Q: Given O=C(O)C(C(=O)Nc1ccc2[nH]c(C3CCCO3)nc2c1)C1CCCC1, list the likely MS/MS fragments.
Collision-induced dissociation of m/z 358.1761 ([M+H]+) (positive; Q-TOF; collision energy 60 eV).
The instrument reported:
204.1140  35 = C11H14N3O+; 186.1033  100 = C11H12N3+; 184.0880  22 = C11H10N3+; 174.1032  39 = C10H12N3+; 173.0953  46; 171.0807  45; 170.0812  19 = C8H12NO3+; 160.0876  16 = C9H10N3+; 147.0797  68; 146.0720  17 = C8H8N3+; 134.0717  26 = C7H8N3+
CCS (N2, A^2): 195.8
